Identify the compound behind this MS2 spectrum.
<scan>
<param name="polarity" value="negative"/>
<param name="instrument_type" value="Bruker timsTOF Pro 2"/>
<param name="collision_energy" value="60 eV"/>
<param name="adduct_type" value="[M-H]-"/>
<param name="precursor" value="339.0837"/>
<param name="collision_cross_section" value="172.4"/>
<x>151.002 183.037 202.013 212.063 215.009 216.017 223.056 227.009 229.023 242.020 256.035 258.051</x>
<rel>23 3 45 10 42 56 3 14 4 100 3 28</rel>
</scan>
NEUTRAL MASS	340.0906
FRAGMENTS	258.051 C13H9FN3S-, 242.020 C12H5FN3S-, 227.009 C12H4FN2S-
FORMULA	C16H13FN6S
RDBE	13
GROUPS	aniline nitrogen; benzene ring; thiophene; pyrimidine; aryl fluoride
SMILES	c12c(-c3ccc(F)cc3)csc1ncnc2N(C)Cc1nnc[nH]1
